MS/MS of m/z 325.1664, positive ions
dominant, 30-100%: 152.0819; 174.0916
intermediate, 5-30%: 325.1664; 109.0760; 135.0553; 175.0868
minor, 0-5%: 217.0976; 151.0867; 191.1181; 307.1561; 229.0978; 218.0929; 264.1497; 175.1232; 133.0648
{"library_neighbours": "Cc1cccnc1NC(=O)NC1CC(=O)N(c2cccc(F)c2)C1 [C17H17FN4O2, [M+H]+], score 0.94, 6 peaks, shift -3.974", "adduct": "[M+H]+", "formula": "C18H20N4O2", "smiles": "Cc1ccc(N2CC(NC(=O)Nc3cccc(C)n3)CC2=O)cc1", "instrument": "Orbitrap ID-X", "collision_energy": "NCE 20"}
